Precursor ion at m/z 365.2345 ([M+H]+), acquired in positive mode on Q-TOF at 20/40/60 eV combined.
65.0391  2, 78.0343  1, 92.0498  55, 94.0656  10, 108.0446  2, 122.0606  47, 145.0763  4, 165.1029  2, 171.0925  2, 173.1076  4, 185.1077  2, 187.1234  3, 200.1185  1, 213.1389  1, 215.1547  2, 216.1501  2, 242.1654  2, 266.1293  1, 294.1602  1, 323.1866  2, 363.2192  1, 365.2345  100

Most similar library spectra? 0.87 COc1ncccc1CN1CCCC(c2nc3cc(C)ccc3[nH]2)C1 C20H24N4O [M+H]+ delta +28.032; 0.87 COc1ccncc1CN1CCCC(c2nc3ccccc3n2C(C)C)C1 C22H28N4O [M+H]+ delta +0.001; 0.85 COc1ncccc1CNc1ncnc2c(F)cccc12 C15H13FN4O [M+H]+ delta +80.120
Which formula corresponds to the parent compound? C22H28N4O
Hydrogen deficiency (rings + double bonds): 11
Best-matching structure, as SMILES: COc1ncccc1CN1CCCC(c2nc3ccccc3n2C(C)C)C1
